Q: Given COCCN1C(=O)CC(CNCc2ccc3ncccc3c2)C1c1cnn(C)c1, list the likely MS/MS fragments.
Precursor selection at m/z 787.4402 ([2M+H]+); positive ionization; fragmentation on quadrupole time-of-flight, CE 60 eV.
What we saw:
strong (>30%): 95.0615 [C5H7N2+] 142.0658 [C10H8N+] 171.0929 [C11H11N2+]
medium (5-30%): 142.0857 [C7H12NO2+] 192.1132 [C10H14N3O+] 224.1405 [C11H18N3O2+] 319.1545 [C19H19N4O+]
weak (<5%): 121.0752 [C7H9N2+] 143.0623 [C9H7N2+] 143.0735 [C10H9N+] 149.0709 [C8H9N2O+] 238.1577
Collision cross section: 276.6
